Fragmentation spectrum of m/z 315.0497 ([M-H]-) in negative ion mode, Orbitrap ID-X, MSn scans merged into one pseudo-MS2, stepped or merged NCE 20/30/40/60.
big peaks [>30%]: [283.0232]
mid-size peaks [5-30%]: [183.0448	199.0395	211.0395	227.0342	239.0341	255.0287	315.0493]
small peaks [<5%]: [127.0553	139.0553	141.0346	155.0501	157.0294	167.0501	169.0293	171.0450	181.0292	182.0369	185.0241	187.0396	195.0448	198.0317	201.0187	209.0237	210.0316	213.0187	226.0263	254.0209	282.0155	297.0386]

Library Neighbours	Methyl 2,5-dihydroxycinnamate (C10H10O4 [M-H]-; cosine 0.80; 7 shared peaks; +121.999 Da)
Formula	C16H12O7
Smiles	c1(O)cc2c(c(O)c1COC)C(=O)c1c(O)cc(O)cc1C2=O
